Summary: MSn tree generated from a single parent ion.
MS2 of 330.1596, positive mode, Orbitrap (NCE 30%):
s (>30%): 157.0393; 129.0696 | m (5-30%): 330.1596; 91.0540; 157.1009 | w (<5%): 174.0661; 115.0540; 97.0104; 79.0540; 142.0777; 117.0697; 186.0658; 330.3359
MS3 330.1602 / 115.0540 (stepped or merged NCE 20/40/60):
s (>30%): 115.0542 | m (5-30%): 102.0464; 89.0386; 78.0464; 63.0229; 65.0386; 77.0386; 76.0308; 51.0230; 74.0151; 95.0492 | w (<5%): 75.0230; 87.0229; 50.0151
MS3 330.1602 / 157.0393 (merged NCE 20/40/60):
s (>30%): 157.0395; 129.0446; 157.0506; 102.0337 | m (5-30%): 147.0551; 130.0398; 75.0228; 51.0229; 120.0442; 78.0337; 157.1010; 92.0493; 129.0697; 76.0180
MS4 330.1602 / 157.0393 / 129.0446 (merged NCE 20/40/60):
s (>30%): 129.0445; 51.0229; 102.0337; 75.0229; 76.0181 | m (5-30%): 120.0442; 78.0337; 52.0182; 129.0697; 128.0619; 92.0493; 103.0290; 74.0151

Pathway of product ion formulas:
C21H20N3O+, minus C12H13N3O gives C9H7+
C21H20N3O+, minus C12H15N gives C9H5N2O+, minus CO gives C8H5N2+
1. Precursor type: [M+H]+
2. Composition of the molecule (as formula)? C21H19N3O
3. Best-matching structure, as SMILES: O=C(c1ccc2nccnc2c1)N1CC2(CC(c3ccccc3)C2)C1
